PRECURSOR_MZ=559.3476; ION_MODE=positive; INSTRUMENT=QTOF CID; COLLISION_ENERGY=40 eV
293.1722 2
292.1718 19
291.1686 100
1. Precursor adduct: [2M+Na]+
2. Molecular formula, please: C14H24N2O3
3. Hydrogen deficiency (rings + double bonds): 4
